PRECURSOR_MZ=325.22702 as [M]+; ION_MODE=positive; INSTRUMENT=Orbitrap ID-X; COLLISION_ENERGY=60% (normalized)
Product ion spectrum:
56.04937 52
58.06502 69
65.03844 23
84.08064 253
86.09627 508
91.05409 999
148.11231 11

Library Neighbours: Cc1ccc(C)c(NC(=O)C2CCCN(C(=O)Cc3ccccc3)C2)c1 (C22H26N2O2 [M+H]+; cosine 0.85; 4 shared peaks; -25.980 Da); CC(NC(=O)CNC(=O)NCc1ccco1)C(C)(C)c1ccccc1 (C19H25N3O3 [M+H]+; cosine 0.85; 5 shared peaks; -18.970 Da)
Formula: C21H29N2O+
Precursor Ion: C21H29N2O+
Fragments: 91.05409 C7H7+; 86.09627 C5H12N+; 84.08064 C5H10N+
Groups: amide, quaternary ammonium, benzene ring
Name: Denatonium
Smiles: CC[N+](CC)(CC(=O)Nc1c(C)cccc1C)Cc1ccccc1
